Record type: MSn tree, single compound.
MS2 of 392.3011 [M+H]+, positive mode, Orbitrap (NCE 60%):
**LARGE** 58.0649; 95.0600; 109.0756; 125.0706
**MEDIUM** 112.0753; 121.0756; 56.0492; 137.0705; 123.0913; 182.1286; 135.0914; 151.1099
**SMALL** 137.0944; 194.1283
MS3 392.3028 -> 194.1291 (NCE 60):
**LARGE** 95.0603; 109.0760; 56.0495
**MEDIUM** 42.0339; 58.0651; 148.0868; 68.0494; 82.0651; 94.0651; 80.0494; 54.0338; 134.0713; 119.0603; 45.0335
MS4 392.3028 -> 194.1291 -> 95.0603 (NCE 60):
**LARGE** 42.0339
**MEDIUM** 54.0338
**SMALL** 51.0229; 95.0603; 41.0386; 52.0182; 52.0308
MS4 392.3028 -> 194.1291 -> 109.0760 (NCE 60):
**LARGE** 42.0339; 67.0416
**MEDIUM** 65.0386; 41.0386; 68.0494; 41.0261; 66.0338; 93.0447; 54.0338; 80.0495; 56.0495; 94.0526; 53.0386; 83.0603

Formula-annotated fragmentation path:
C21H38N5O2+ -(C11H22N2O)-> C10H16N3O+ -(C5H9NO)-> C5H7N2+
C21H38N5O2+ -(C11H22N2O)-> C10H16N3O+ -(C4H7NO)-> C6H9N2+
Question: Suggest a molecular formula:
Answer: C21H37N5O2
Question: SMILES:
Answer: Cn1cc(C2C(CNC(=O)NC3CCC(CC)(CC)CC3)OCCN2C)cn1
